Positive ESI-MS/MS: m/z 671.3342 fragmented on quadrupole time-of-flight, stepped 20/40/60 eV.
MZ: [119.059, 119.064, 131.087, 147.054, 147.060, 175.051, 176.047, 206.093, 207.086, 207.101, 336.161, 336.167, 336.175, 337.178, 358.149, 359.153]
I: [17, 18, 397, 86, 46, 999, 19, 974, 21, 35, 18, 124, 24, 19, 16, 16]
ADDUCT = [2M+H]+
NEUTRAL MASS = 335.1634
FORMULA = C20H21N3O2
FRAGMENTS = 206.093 C10H12N3O2+; 175.051 C9H7N2O2+; 131.087 C10H11+
SMILES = c1ccc2c(c1)CCCC2N(C)C(=O)Cn1ccc(C)c(C#N)c1=O
